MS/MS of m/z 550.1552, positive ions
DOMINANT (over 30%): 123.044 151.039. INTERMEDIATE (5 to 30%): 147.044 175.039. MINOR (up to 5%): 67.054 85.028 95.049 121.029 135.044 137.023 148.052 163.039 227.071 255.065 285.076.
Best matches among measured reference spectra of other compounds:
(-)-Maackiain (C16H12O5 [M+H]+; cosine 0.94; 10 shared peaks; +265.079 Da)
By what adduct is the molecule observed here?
[M+NH4]+
Give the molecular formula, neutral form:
C25H24O13
What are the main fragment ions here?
175.039 C10H7O3+; 151.039 C8H7O3+; 123.044 C7H7O2+
What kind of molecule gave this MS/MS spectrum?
Furanoisoflavonoids
Annotation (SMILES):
O=C(O)CC(=O)OCC1OC(Oc2ccc3c(c2)OCC2c4cc5c(cc4OC32)OCO5)C(O)C(O)C1O
MS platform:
Orbitrap ID-X
CE:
NCE 60%
